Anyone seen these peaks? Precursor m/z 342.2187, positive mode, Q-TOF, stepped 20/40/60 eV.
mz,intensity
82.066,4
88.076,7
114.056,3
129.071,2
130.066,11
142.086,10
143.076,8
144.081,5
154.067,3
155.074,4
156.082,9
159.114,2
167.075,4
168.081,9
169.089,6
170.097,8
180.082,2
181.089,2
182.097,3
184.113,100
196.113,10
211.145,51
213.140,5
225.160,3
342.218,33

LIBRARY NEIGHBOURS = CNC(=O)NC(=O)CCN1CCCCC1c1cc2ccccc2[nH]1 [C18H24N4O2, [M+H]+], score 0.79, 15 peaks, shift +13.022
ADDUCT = [M+H]+
FORMULA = C20H27N3O2
RDBE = 9
SMILES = O=C(CCN1CCCCC1c1cc2ccccc2[nH]1)N1CCOCC1
NAME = 3-[2-(1H-indol-2-yl)piperidin-1-yl]-1-(morpholin-4-yl)propan-1-one
